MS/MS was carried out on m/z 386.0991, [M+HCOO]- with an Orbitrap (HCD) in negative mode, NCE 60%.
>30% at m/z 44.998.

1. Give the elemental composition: C15H17F2N3O2S
2. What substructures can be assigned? urea, benzene ring, thiazole
3. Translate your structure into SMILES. CN(CC1(C)COC1)C(=O)Nc1cccc2nc(C(F)F)sc12
